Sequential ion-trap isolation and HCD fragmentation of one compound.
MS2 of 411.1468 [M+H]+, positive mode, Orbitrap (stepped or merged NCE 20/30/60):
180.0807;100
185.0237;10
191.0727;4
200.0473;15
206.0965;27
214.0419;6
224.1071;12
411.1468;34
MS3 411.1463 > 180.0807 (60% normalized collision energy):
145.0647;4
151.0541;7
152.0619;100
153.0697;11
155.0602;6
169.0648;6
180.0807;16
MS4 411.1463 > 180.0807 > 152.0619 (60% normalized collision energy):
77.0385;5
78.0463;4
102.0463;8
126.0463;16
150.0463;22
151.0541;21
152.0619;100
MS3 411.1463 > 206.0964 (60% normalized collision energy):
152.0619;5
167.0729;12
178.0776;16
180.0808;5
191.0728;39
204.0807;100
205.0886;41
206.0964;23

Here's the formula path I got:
C23H24ClN2O3+ -(C10H14ClNO3)-> C13H10N+ -(CH2N)-> C12H8+
C23H24ClN2O3+ -(C8H12ClNO3)-> C15H12N+
1. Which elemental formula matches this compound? C23H23ClN2O3
2. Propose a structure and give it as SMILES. COc1cc(NCC(O)Cn2c3ccccc3c3ccccc32)c(OC)cc1Cl
